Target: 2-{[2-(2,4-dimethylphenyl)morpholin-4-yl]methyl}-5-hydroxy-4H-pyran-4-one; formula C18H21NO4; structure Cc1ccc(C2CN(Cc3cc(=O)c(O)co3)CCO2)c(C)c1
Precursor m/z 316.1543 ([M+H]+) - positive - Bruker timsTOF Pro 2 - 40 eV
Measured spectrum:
{"mass_to_charge": [97.0294,105.0712,119.0869,125.0238,131.0864,133.1018,142.0772,144.0811,145.0893,147.1049,148.1132,158.0978,160.1128,191.1315,192.1389,202.1240], "y": [64,7,13,100,27,11,7,11,26,20,11,13,95,14,39,7], "ion": ["C5H5O2+","C8H9+","C9H11+","C6H5O3+","C10H11+","C10H13+","C11H10+","C10H10N+","C10H11N+","C10H13N+","C10H14N+","C11H12N+","C11H14N+","C12H17NO+","C12H18NO+","C13H16NO+"]}
CCS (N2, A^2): 181.9
